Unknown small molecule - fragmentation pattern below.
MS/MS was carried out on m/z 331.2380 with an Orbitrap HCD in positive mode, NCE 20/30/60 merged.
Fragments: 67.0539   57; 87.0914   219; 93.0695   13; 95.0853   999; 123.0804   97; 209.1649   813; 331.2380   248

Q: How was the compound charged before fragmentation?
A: [M+H]+
Q: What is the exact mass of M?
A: 330.2307
Q: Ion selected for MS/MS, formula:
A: C20H31N2O2+
Q: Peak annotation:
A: 209.1649 C12H21N2O+; 123.0804 C8H11O+; 95.0853 C7H11+; 87.0914 C4H11N2+; 67.0539 C5H7+
Q: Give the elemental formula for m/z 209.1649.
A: C12H21N2O+
Q: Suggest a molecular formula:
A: C20H30N2O2
Q: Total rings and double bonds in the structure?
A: 7
Q: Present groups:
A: amide; piperazine
Q: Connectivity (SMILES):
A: O=C(C1CC2CCC1C2)N1CCN(C(=O)C2CC3CCC2C3)CC1
